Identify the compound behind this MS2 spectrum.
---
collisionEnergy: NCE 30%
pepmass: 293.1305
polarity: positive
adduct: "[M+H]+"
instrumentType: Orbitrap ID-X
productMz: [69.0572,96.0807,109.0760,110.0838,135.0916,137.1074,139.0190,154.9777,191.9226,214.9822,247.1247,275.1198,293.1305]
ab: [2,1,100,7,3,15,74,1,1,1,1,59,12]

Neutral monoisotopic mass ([M+H]+): 293.1305 - 1.0073 = 292.1232 Da
15 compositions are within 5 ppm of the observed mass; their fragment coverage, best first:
C15H17FN2O3 +3.1 ppm, 99%
C10H21ClN6S -1.6 ppm, 76%
C8H17FN8OS +0.7 ppm, 70%
C12H18F2N2O4 -0.8 ppm, 70%
Peak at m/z 275.1198: consistent with C15H16FN2O2+ from C15H17FN2O3, impossible for C10H21ClN6S.
C15H17FN2O3 accounts for the largest share of fragment intensity and is selected (+3.1 ppm, RDBE 8).
Diagnostic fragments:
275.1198 C15H16FN2O2+, loss of water (H2O)
139.0190 C7H4FO2+, loss of C8H14N2O
137.1074 C8H13N2+, loss of C7H5FO3
135.0916 C8H11N2+, loss of C7H7FO3
110.0838 C6H10N2+, loss of C9H8FO3
109.0760 C6H9N2+, loss of C9H9FO3
Annotation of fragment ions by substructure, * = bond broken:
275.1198 *C(=O)c1ccc(F)c(OCCCc2c(C)n[nH]c2C)c1
139.0190 *c1cc(C(=O)O)ccc1F
137.1074 *CCCc1c(C)n[nH]c1C
135.0916 *CCCc1c(C)n[nH]c1C
Which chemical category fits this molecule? Benzene and substituted derivatives / Benzoic acids and derivatives
Taken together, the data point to Acoramidis (C15H17FN2O3; Cc1n[nH]c(C)c1CCCOc1cc(C(=O)O)ccc1F).
